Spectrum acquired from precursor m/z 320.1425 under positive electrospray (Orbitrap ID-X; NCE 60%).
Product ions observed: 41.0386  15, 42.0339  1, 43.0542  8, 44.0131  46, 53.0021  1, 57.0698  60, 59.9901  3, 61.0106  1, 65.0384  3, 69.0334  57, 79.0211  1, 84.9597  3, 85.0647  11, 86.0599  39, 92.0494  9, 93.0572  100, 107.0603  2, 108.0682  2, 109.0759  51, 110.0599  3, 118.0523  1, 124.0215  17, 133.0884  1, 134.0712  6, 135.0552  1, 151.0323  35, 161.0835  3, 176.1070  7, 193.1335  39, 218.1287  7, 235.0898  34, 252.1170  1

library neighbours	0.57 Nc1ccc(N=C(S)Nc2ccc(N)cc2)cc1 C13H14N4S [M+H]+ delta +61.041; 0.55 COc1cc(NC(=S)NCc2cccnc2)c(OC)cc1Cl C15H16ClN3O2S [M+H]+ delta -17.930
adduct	[M+H]+
neutral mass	319.1354
candidate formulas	C16H21N3O2S (-0.7 ppm), C10H20F3N3O5 (-0.9 ppm), C14H23FNO4P (+1.1 ppm), C9H21N9S2 (-2.9 ppm); 22 CHNOPSFCl formulas within 5 ppm
formula	C16H21N3O2S
smiles	CC(C)CC(=O)Nc1ccc(NC(=S)NC(=O)C2CC2)cc1
